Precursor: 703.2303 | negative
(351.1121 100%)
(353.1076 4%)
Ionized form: [2M-H]-. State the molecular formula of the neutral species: C17H21ClN2O4. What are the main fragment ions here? 351.1121 C17H20ClN2O4-. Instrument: Bruker timsTOF Pro 2. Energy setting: 20 eV. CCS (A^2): 251.1.
